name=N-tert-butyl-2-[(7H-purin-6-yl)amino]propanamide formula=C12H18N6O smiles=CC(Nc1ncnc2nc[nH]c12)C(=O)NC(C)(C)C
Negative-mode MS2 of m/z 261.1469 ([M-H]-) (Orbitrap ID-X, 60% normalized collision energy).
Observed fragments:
160.0622, 1.00
134.0466, 0.87
133.0388, 0.73
92.0249, 0.39
132.0309, 0.22
107.0358, 0.15
119.0357, 0.13
133.0511, 0.09
122.0354, 0.09
146.0465, 0.09
106.0280, 0.08
68.0249, 0.08
117.0202, 0.07
173.0336, 0.06
118.0279, 0.05
96.0566, 0.03
